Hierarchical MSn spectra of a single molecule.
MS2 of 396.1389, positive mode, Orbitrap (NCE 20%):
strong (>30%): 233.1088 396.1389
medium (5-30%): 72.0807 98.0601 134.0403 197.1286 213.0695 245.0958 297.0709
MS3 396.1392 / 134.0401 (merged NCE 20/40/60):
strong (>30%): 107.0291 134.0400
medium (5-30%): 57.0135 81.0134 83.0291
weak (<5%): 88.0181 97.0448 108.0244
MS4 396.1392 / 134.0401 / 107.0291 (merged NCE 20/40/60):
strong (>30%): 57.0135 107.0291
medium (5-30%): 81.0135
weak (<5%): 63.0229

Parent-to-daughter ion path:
C18H23FN3O4S+, minus C10H18N2O4S gives C8H5FN+, minus CHN gives C7H4F+
What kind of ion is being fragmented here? [M+H]+
What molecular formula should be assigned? C18H22FN3O4S
Structure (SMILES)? COC1CC(C(=O)N2CCCC2)N(S(=O)(=O)Cc2cc(C#N)ccc2F)C1
